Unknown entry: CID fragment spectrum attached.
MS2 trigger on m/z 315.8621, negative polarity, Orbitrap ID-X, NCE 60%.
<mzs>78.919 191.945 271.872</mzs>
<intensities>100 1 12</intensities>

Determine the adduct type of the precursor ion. [M-H]-
Theoretical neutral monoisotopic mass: 316.8687
Formula, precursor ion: C9H4Br2NO2-
Suggest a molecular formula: C9H5Br2NO2
Which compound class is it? Organoheterocyclic compounds > Indoles and derivatives
functional_groups: carboxylic acid; benzene ring; indole; aryl bromide
Canonical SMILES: O=C(O)c1c[nH]c2cc(Br)c(Br)cc12
